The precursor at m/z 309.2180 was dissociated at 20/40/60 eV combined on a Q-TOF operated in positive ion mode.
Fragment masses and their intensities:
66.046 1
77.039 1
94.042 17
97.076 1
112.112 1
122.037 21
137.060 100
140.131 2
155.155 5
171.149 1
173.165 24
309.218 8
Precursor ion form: [M+H]+. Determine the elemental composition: C17H28N2O3. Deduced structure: COc1cc(CN2CCN(CC(C)(C)O)CC2C)ccc1O.
